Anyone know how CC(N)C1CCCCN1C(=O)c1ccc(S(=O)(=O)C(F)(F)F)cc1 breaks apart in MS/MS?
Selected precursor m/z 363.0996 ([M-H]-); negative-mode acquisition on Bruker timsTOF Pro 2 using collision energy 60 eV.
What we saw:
68.996 (12)  76.032 (55)  82.961 (41)  93.035 (4)  132.958 (36)  139.994 (100)  146.062 (3)  162.056 (11)
Collision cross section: 183.1
